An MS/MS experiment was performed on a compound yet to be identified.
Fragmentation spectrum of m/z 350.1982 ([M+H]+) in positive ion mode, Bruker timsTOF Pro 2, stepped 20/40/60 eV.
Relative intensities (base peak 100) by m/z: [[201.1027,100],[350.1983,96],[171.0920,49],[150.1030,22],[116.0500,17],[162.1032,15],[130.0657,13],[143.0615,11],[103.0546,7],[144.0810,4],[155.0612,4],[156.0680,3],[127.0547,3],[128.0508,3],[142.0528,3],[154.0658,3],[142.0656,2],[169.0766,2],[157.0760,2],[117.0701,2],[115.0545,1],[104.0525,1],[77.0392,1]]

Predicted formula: C20H23N5O. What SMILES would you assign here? N#Cc1cccc(C2CN(Cc3nnc(C4CC4)n3C3CC3)CCO2)c1. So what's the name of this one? 3-{4-[(4,5-dicyclopropyl-4H-1,2,4-triazol-3-yl)methyl]morpholin-2-yl}benzonitrile.
